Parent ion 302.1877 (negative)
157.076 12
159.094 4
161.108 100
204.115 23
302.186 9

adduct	[M-H]-
candidate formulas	C17H25N3O2 (+1.0 ppm), C10H25N9S (-1.3 ppm), C12H25F4N3O (+5.3 ppm), C15H24F3N3 (+9.1 ppm); 10 CHNOPSFCl formulas within 10 ppm
formula	C17H25N3O2
rdbe	7
smiles	C(=O)(CC1(O)CCCCC1)NC1CCCc2nc(C)ncc21
instrument	Bruker timsTOF Pro 2
collision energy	stepped 20/40/60 eV
